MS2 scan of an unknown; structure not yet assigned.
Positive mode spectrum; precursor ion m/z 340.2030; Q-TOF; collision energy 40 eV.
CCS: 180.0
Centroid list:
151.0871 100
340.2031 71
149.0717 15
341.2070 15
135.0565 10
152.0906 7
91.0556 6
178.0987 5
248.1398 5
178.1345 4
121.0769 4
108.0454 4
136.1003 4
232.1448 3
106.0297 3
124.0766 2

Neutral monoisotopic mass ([M+H]+): 340.2030 - 1.0073 = 339.1957 Da
Accurate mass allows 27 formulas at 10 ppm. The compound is C20H25N3O2 (+3.1 ppm, 10 rings plus double bonds).
Assigned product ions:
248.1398 C13H18N3O2+, loss of toluene (C7H8)
178.1345 C10H16N3+, loss of C10H10O2
178.0987 C9H12N3O+, loss of C11H14O
151.0871 C8H11N2O+, loss of C12H15NO
149.0717 C8H9N2O+, loss of C12H17NO
135.0565 C7H7N2O+, loss of C13H19NO
91.0556 C7H7+, loss of C13H19N3O2; benzyl/tropylium
Here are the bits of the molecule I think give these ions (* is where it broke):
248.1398 *OC1CCN(C(=O)c2ccc(N(C)C)nc2)CC1
151.0871 *C(=O)c1ccc(N(C)C)nc1
149.0717 *C(=O)c1ccc(N(C)C)nc1
91.0556 *Cc1ccccc1
We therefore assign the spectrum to CN(C)c1ccc(C(=O)N2CCC(OCc3ccccc3)CC2)cn1, a compound of formula C20H25N3O2.
